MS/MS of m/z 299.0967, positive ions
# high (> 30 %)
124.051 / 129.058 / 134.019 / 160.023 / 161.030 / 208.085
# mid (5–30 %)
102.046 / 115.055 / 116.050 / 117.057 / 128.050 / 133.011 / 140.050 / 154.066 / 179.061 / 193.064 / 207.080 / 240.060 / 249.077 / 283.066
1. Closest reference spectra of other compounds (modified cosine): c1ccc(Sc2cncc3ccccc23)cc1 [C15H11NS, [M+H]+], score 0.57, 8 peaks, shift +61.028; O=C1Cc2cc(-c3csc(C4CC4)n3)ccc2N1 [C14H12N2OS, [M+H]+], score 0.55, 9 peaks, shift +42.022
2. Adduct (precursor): [M+H]+
3. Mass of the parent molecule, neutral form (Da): 298.0888
4. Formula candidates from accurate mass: C11H17ClF2N2O3 (-0.5 ppm), C15H14N4OS (+2.0 ppm), C13H16FN2O3P (+3.9 ppm), C10H14F4N4S (+6.4 ppm); 46 CHNOPSFCl formulas within 10 ppm
5. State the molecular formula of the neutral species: C15H14N4OS
6. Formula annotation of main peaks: 283.066 C14H11N4OS+; 249.077 C14H9N4O+; 134.019 C8H6S+; 133.011 C8H5S+; 102.046 C8H6+
7. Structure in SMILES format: CSc1ccc(C=Cc2nc3c(cnn3C)c(=O)[nH]2)cc1
8. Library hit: 1-methyl-6-{2-[4-(methylsulfanyl)phenyl]ethenyl}-1H,4H,5H-pyrazolo[3,4-d]pyrimidin-4-one
9. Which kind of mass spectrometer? Bruker timsTOF Pro 2
10. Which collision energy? 60 eV
11. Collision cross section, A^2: 272.8
